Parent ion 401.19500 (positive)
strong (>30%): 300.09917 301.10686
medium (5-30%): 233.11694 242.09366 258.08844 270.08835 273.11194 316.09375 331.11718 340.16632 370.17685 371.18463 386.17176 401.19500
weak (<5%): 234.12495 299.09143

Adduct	[M+H]+
Formula	C23H28O6
Fragments	386.17176 C22H26O6+; 370.17685 C22H26O5+; 331.11718 C18H19O6+; 301.10686 C17H17O5+; 300.09917 C17H16O5+; 273.11194 C16H17O4+; 270.08835 C16H14O4+; 242.09366 C15H14O3+
Class	Hydrolyzable tannins
Np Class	Shikimates and Phenylpropanoids / Lignans / Dibenzocyclooctadienes lignans
Smiles	COc1cc2c(c(OC)c1OC)-c1c(cc3c(c1OC)OCO3)CC(C)C(C)C2
Main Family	Schisandraceae
Instrument	Orbitrap ID-X
Collision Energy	NCE 30%
